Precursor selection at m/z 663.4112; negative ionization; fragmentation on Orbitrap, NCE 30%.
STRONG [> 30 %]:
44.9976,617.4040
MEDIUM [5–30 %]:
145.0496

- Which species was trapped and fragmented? [M+HCOO]-
- Assigned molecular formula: C36H58O8
- Fragment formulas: 617.4040 C36H57O8-; 44.9976 CHO2-
- Class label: Lipids and lipid-like molecules > Prenol lipids
- Natural-product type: Terpenoids / Triterpenoids
- Putative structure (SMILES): CC1OC(OC2CCC3(C)C(CCC4(C)C3C=CC35OCC6(CCC(C)(C)CC63)C(O)CC45C)C2(C)CO)C(O)C(O)C1O
- Known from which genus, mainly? Bupleurum
